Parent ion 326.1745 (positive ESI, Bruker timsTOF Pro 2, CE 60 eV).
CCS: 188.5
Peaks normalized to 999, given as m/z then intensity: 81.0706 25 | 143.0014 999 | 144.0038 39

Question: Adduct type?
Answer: [M+H]+
Question: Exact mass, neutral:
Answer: 325.1669
Question: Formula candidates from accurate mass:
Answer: C15H24ClN5O (+0.9 ppm), C15H23F4NO2 (+2.3 ppm), C15H32ClNS2 (+2.3 ppm), C12H25ClFN5O2 (-2.6 ppm), C21H21F2N (+9.3 ppm); 33 CHNOPSFCl formulas within 10 ppm
Question: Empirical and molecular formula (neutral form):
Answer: C15H24ClN5O
Question: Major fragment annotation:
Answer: 143.0014 C5H4ClN2O+
Question: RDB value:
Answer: 6
Question: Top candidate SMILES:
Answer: Cn1cc(Cl)c(C(=O)NC2CCC(N3CCNCC3)CC2)n1
